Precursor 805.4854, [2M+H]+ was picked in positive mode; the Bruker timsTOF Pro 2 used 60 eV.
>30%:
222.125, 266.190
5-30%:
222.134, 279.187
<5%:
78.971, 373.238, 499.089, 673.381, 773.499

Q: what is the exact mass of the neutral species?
402.2379
Based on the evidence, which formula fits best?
C20H30N6O3
Output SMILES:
COCCn1cc(C2C(CNC(=O)c3c[nH]c(C)n3)CC(=O)N2C(C)(C)C)cn1
